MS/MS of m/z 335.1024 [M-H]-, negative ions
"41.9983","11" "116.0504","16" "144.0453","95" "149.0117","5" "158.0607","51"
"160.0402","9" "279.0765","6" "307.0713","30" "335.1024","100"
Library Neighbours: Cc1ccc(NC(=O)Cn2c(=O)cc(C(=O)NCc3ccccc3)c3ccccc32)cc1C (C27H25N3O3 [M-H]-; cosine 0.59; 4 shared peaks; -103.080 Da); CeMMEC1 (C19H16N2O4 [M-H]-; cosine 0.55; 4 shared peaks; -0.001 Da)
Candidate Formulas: C9H17ClF4N6O (+2.5 ppm), C13H21ClN2O6 (+2.6 ppm), C19H16N2O4 (-4.0 ppm), C7H22ClFN8S2 (+4.6 ppm); 41 CHNOPSFCl formulas within 5 ppm
Formula: C19H16N2O4
Smiles: c1ccc2c(c1)c(C(=O)Nc1ccc3c(c1)OCCO3)cc(=O)n2C
Name: CeMMEC13
Instrument: Orbitrap ID-X, MSn scans merged into one pseudo-MS2
Collision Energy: merged NCE 20/30/40/60
